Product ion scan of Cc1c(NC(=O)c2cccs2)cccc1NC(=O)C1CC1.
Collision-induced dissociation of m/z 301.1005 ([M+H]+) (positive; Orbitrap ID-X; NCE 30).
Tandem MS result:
>30%: 69.033 [C4H5O+], 110.990 [C5H3OS+], 149.071 [C8H9N2O+], 217.097 [C12H13N2O2+], 233.075 [C12H13N2OS+], 283.091 [C16H15N2OS+], 301.101 [C16H17N2O2S+]. 5-30%: 85.010 [C4H5S+], 175.050 [C9H7N2O2+], 189.102 [C11H13N2O+], 199.087 [C12H11N2O+], 215.064 [C12H11N2S+].
